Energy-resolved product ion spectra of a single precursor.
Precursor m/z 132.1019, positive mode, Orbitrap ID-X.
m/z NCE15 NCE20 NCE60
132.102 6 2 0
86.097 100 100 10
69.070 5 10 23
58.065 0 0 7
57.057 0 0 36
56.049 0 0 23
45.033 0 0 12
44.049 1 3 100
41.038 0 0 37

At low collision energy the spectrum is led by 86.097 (C5H12N+); at high energy, 44.049 (C2H6N+) takes over.
Which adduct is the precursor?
[M+H]+
Fragmentation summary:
86.097 C5H12N+; 69.070 C5H9+; 57.057 C3H7N+; 56.049 C3H6N+; 44.049 C2H6N+; 41.038 C3H5+
Provide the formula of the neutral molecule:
C6H13NO2
Class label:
Amino acids, peptides, and analogues
Can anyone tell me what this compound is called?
l-isoleucine
Proposed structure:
CCC(C)C(N)C(=O)O
Natural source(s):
Caenorhabditis elegans, Homo sapiens, Escherichia coli and 16 more
